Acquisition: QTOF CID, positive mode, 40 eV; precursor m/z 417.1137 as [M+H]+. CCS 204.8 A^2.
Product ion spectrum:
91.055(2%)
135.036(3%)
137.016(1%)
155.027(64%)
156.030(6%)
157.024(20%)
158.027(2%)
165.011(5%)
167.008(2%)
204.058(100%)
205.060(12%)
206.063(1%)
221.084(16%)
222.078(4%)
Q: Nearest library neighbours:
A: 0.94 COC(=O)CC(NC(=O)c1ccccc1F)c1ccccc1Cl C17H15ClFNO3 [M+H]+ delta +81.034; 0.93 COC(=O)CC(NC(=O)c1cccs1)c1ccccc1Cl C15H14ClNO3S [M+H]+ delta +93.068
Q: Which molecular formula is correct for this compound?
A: C20H18ClFN4O3
Q: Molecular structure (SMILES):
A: COC(=O)CC(NC(=O)c1nc(C)n(-c2ccc(F)cc2)n1)c1ccc(Cl)cc1
